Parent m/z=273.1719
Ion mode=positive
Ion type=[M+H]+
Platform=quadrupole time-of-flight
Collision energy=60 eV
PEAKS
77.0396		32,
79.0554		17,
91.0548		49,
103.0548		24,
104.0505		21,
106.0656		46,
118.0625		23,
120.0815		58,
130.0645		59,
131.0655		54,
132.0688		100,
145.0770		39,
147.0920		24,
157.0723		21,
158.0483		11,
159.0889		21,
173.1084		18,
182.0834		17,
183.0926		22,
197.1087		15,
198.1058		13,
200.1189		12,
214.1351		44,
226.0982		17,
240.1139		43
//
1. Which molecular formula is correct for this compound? C15H20N4O
2. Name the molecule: [3-tert-butyl-1-(4-methylphenyl)-1H-pyrazol-5-yl]urea
3. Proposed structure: Cc1ccc(-n2nc(C(C)(C)C)cc2NC(N)=O)cc1
